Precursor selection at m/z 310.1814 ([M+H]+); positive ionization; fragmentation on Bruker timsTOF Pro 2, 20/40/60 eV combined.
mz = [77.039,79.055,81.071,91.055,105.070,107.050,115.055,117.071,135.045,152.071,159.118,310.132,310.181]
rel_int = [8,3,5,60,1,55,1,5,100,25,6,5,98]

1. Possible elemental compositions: C10H24FN7OS (-1.9 ppm), C11H25FN5O2P (+3.7 ppm), C20H23NO2 (+4.0 ppm), C13H20FN7O (+9.0 ppm); 19 CHNOPSFCl formulas within 10 ppm
2. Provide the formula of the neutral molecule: C20H23NO2
3. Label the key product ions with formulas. 135.045 C8H7O2+, 107.050 C7H7O+, 91.055 C7H7+
4. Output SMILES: O=C(O)c1ccc(CNC2CCC(Cc3ccccc3)C2)cc1
